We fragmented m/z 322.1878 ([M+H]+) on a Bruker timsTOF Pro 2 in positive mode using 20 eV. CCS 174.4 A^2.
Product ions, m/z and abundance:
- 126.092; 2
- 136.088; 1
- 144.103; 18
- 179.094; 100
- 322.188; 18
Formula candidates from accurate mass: C15H23N5O3 (+1.4 ppm), C13H25F2N5S (+2.0 ppm), C15H23F4N3 (-7.1 ppm), C12H27N5O3S (-9.1 ppm), C10H21F2N9O (-9.9 ppm); 17 CHNOPSFCl formulas within 10 ppm. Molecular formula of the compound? C15H23N5O3. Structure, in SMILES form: CN(C)c1nccc(CNC(=O)N2CCCC(CC(=O)O)C2)n1.
